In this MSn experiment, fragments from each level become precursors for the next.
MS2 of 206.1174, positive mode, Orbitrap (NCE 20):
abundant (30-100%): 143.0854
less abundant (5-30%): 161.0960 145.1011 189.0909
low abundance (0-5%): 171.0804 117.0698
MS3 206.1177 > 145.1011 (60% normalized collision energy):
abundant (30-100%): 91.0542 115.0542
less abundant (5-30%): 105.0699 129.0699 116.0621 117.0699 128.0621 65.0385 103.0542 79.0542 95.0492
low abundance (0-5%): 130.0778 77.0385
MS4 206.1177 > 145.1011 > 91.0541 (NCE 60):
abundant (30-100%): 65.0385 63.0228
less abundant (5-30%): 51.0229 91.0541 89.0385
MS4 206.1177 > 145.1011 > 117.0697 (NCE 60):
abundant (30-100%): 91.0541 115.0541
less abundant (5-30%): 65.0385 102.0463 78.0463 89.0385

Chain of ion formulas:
C12H16NO2+ -(CH3NO2)-> C11H13+ -(C4H6)-> C7H7+
C12H16NO2+ -(CH3NO2)-> C11H13+ -(C2H4)-> C9H9+
What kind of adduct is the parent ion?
[M+H]+
Molecular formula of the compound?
C12H15NO2
Identified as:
5-Amino-6,7,8,9-tetrahydro-5H-benzocycloheptene-5-carboxylic acid
In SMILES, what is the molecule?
NC1(C(=O)O)CCCCc2ccccc21
